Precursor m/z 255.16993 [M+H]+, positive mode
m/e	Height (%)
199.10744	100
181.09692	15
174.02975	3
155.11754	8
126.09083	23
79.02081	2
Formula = C13H22N2O3
Smiles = CC(C)(C)OC(=O)N1CCC2(CCC(=O)N2)CC1
Instrument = Orbitrap ID-X
Collision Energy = NCE 20%
